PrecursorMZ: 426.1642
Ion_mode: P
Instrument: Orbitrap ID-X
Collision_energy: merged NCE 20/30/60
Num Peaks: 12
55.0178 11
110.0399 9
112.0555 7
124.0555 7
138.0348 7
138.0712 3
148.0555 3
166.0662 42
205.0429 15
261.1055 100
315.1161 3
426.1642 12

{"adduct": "[M+H]+", "neutral_mass": "425.1573", "precursor_ion": "C23H25FN3O2S+", "fragments": "261.1055 C14H17N2OS+; 205.0429 C10H9N2OS+; 166.0662 C9H9FNO+; 110.0399 C6H5FN+; 55.0178 C3H3O+", "formula": "C23H24FN3O2S", "smiles": "CCc1c(C#N)c(SCCC(=O)Nc2ccc(F)cc2)nc2c1C(=O)CC(C)(C)C2"}
